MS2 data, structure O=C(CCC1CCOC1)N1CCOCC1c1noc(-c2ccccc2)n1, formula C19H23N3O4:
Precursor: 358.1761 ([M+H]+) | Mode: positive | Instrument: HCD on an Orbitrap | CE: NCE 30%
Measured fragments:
86.060 [100] <C4H8NO+>
83.049 [27] <C5H7O+>
232.108 [22] <C12H14N3O2+>
127.075 [13] <C7H11O2+>
81.070 [12] <C6H9+>
109.065 [8] <C7H9O+>
147.092 [7] <C9H11N2+>
105.033 [4] <C7H5O+>
